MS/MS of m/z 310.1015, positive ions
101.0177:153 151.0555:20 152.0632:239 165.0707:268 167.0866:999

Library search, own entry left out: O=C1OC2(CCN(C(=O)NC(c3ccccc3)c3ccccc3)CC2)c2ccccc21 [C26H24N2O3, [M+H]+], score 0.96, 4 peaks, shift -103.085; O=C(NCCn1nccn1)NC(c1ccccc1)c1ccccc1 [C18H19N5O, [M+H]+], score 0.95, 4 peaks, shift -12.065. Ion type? [M+H]+. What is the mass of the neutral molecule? 309.0936. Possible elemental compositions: C17H15N3OS (+2.1 ppm), C6H15ClF3N7O2 (+4.7 ppm), C12H15F4N3S (+6.3 ppm), C10H12FN9S (+7.1 ppm), C11H20ClN3O3S (+9.2 ppm); 49 CHNOPSFCl formulas within 10 ppm. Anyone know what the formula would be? C17H15N3OS. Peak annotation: 167.0866 C13H11+; 165.0707 C13H9+; 101.0177 C3H5N2S+. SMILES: Cc1nnsc1C(=O)NC(c1ccccc1)c1ccccc1. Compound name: N-(diphenylmethyl)-4-methyl-1,2,3-thiadiazole-5-carboxamide. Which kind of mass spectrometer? Bruker timsTOF Pro 2. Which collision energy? 40 eV. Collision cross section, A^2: 175.8.
